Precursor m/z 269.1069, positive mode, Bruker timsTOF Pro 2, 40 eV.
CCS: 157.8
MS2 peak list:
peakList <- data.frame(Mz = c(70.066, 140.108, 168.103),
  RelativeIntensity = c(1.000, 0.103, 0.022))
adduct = [M+H]+
formula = C11H16N4O2S
diagnostic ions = 70.066 = pyrrolinium (proline/pyrrolidine immonium)
smiles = CC(C)C(=O)N1CCCC1C(=O)Nc1nncs1
